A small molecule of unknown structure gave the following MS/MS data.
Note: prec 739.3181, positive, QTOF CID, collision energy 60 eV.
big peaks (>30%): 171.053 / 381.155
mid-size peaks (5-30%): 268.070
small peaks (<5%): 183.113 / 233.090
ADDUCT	[2M+Na]+
NEUTRAL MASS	358.1641
PRECURSOR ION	C36H44N8NaO8+
FRAGMENTS	268.070 C12H11N3NaO3+; 171.053 C8H8N2NaO+
FORMULA	C18H22N4O4
SMILES	COc1ccccc1-c1noc(C(C)NC(=O)N2CC3CCC(C2)O3)n1
